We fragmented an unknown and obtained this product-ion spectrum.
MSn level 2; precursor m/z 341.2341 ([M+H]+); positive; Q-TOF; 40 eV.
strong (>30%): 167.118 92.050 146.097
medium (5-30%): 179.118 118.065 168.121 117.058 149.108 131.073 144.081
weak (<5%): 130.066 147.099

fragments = 167.118 C9H15N2O+; 146.097 C10H12N+; 92.050 C6H6N+
formula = C20H28N4O
rdbe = 9
groups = secondary amine, pyridine, imidazole
smiles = Cn1ccnc1C1OCCCC1CNC(c1cccnc1)C1CCC1
